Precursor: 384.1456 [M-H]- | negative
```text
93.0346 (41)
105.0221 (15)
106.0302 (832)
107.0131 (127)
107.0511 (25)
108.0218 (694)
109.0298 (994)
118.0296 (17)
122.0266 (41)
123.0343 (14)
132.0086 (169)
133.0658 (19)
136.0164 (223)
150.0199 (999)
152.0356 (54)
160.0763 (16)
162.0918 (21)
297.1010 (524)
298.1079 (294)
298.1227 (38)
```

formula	C21H23NO6
fragments	298.1079 C17H16NO4-; 297.1010 C17H15NO4-; 136.0164 C7H4O3-; 93.0346 C6H5O-
rdbe	11
smiles	CCOc1cc(C(=O)NC2CCCOc3ccccc32)ccc1OCC(=O)O
instrument	Bruker timsTOF Pro 2
collision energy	60 eV
ccs	207.8
